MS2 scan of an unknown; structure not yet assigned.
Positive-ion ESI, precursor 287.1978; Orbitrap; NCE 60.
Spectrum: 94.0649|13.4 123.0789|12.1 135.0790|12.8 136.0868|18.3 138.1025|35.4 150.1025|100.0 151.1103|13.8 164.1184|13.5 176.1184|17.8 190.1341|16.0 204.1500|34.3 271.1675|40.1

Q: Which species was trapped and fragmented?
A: [M+H]+
Q: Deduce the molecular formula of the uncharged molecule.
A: C15H22N6
Q: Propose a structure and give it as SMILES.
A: Cc1nc(C2CCCN(c3cc(C(C)C)ncn3)C2)n[nH]1
